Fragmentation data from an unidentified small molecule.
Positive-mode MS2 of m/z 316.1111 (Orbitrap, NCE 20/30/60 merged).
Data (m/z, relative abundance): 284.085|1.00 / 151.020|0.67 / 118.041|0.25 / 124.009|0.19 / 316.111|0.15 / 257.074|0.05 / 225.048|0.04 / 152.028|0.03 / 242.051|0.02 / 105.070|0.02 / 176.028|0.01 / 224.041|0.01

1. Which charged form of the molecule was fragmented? [M+H]+
2. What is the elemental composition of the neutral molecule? C16H17N3O2S
3. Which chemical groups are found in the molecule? methoxy, aniline nitrogen, benzene ring, thiophene, pyrimidine
4. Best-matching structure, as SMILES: COc1ccccc1C(CNc1ncnc2ccsc12)OC
